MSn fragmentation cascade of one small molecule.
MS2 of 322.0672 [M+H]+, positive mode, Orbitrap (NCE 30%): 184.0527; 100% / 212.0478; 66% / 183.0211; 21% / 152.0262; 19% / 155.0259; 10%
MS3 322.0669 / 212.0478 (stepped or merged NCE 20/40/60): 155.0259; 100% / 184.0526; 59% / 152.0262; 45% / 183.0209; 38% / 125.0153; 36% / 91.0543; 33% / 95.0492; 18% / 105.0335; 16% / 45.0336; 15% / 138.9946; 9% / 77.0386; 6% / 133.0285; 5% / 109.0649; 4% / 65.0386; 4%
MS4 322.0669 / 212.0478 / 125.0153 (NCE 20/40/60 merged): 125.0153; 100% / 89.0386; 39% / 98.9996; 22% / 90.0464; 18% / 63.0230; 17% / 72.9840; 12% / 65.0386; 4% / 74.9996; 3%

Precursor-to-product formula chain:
C16H17ClNO2S+, minus C6H6S gives C10H11ClNO2+, minus C3H5NO2 gives C7H6Cl+
{"formula": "C16H16ClNO2S", "class": "Carboxylic acids and derivatives / Amino acids, peptides, and analogues", "smiles": "COC(=O)C(c1ccccc1Cl)N1CCc2sccc2C1", "name": "clopidogrel"}
